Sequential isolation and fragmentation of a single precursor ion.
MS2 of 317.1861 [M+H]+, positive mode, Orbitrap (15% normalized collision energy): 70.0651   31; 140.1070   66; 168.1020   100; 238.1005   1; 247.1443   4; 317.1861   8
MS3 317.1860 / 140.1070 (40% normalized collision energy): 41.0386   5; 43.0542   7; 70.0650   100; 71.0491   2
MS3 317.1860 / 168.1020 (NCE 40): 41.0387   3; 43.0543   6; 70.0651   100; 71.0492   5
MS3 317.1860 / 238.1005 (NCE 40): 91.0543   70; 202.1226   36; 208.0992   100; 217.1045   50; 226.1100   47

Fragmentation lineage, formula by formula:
C18H25N2O3+, minus C10H11NO2 gives C8H14NO+
C18H25N2O3+, minus C9H11NO gives C9H14NO2+
- Which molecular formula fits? C18H24N2O3
- Which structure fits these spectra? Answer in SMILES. c1cccc2c1CC(NC(=O)C1CCCN1C(=O)CCC)CO2
